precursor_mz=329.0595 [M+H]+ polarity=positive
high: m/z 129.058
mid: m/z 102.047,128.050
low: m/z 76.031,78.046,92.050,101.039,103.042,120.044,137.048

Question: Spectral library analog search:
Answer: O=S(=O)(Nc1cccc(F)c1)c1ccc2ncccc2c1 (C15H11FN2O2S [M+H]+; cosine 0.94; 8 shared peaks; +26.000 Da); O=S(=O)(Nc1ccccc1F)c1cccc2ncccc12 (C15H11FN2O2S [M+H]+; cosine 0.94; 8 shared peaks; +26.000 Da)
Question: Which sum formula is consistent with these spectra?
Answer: C16H12N2O4S
Question: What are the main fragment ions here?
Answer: 137.048 C7H7NO2+, 129.058 C9H7N+, 128.050 C9H6N+, 120.044 C7H6NO+
Question: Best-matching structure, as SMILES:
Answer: O=C(O)c1cccc(NS(=O)(=O)c2cccc3ncccc23)c1
Question: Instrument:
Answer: Bruker timsTOF Pro 2
Question: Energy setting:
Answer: 60 eV
Question: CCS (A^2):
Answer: 167.8
